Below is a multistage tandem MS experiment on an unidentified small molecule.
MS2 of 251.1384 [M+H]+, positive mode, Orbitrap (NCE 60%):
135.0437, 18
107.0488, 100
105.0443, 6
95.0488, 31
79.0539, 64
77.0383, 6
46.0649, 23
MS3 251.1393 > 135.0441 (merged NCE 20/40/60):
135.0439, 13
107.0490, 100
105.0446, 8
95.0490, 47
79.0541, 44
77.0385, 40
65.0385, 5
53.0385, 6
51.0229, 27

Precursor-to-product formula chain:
C13H19N2O3+ -(C5H12N2O)-> C8H7O2+
{"formula": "C13H18N2O3", "smiles": "CC(NC(=O)c1ccoc1C1CC1)C(=O)N(C)C"}
